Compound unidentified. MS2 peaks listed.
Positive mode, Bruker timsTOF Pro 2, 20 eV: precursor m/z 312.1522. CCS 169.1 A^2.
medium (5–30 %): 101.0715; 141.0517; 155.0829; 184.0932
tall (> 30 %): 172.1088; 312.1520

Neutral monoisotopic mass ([M+H]+): 312.1522 - 1.0073 = 311.1449 Da
Exam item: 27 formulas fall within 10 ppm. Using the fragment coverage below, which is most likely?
C15H19F2N3O2 +1.3 ppm, 100%
C10H17N9O3 -1.6 ppm, 100%
C11H26N3O3PS +5.4 ppm, 100%
C10H22FN5O3S +7.0 ppm, 100%
Equally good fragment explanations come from C15H19F2N3O2 and C10H17N9O3. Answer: C15H19F2N3O2, with +1.3 ppm error and RDBE 7.
Candidate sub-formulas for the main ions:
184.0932 C10H12F2N+, loss of C5H8N2O2
172.1088 C7H14N3O2+, loss of C8H6F2
155.0829 C7H11N2O2+, loss of C8H9F2N
141.0517 C8H7F2+, loss of C7H13N3O2
101.0715 C4H9N2O+, loss of C11H11F2NO
Cleaved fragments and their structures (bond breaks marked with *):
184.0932 *CN(C)C(C)c1cc(F)ccc1F
172.1088 *N(C)CC(=O)N1CCNC(=O)C1
141.0517 *C(C)c1cc(F)ccc1F
101.0715 *N1CCNC(=O)C1
Candidate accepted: CC(c1cc(F)ccc1F)N(C)CC(=O)N1CCNC(=O)C1, C15H19F2N3O2.
